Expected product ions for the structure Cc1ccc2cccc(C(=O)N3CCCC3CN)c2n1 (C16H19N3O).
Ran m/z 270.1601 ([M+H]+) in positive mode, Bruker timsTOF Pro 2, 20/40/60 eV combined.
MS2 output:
High [over 30%] | 115.0549,170.0608 [C11H8NO+],252.1502 [C16H18N3+]
Mid [5 to 30%] | 84.0811 [C5H10N+],142.0657 [C10H8N+],270.1604 [C16H20N3O+]
Low [up to 5%] | 116.0501
CCS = 255.7
